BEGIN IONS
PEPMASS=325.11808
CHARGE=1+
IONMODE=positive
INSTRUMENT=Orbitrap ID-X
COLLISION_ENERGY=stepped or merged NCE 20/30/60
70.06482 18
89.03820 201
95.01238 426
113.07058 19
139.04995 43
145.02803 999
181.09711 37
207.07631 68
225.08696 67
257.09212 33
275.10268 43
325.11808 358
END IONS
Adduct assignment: [M+H]+. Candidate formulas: C18H16N2O4 (-0.6 ppm), C18H22ClFS (-2.1 ppm), C11H16N8O2S (-2.7 ppm), C13H25ClN2OS2 (+3.5 ppm); 31 CHNOPSFCl formulas within 5 ppm. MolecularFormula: C18H16N2O4. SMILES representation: O=C(c1ccco1)N1CCN(C(=O)c2cc3ccccc3o2)CC1. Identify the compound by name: 1-(1-benzofuran-2-ylcarbonyl)-4-(2-furoyl)piperazine.
